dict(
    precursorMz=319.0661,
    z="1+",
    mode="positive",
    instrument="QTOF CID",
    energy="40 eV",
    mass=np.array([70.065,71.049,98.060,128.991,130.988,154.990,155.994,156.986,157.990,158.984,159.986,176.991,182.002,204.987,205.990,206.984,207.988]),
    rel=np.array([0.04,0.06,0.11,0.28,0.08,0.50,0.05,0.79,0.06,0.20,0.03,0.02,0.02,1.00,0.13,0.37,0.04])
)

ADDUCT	[M+H]+
FORMULA	C13H13ClF2N2O3
SMILES	O=C1CCC(NC(=O)c2cc(Cl)ccc2OC(F)F)CN1
